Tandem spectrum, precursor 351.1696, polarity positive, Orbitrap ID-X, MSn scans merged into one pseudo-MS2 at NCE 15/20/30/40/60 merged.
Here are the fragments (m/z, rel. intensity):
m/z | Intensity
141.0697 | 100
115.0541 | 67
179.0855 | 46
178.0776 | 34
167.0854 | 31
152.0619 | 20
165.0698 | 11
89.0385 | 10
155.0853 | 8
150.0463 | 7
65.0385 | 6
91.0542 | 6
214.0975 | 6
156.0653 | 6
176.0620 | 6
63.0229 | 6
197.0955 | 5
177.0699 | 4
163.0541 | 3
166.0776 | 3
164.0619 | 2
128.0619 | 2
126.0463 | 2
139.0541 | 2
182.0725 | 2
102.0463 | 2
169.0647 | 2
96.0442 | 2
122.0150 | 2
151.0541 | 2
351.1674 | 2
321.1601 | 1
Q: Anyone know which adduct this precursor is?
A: [M+H]+
Q: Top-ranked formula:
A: C21H22N2O3
Q: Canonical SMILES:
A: N1(C(=O)c2cc(C(C)C)on2)CC(OCc2cccc3ccccc23)C1
